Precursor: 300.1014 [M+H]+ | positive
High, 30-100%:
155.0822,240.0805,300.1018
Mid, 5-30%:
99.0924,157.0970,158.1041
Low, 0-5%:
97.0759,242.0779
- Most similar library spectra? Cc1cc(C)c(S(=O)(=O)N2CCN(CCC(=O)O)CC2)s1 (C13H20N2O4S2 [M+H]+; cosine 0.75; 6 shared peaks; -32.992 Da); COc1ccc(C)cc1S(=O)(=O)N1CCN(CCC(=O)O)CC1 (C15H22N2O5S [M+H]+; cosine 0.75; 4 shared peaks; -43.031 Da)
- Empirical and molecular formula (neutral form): C12H17N3O4S
- Structure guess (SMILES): C1CN(S(=O)(=O)c2cccnc2)CCN1CC(=O)OC
- Instrument: Bruker timsTOF Pro 2
- CE: 20 eV
- CCS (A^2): 166.8
